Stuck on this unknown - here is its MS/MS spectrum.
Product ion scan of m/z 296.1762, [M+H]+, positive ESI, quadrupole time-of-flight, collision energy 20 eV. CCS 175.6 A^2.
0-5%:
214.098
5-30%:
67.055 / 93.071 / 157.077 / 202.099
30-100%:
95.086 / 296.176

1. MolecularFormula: C18H21N3O
2. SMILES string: c1cccc(-c2cnn(CC(=O)NC(C3CC3)C3CC3)c2)c1
